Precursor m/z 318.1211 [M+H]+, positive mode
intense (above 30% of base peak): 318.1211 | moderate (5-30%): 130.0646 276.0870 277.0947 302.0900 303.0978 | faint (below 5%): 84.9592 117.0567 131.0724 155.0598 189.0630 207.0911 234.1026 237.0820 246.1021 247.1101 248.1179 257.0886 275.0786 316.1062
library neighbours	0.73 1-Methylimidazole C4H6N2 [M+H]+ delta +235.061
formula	C17H14F3N3
rdbe	11
smiles	Cc1nn2c(C(F)(F)F)c3c(nc2c1-c1ccccc1)CCC3
instrument	Orbitrap ID-X
collision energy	NCE 20/60 merged
